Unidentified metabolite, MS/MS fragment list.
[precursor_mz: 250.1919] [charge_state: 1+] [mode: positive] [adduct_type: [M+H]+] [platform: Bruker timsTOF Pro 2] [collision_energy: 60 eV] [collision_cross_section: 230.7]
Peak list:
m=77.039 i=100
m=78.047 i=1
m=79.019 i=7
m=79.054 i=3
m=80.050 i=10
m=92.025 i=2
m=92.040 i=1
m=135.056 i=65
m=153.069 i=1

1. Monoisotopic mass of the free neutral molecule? 249.1841
2. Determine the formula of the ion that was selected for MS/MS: C14H24N3O+
3. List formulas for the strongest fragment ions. 135.056 C7H7N2O+
4. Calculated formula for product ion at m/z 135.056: C7H7N2O+
5. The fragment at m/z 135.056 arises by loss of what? C7H17N
6. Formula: C14H23N3O
7. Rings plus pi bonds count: 5
8. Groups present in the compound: amide, pyrazole
9. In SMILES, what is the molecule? CCN(C)C(=O)c1cc(C2CC2)nn1C(C)(C)C
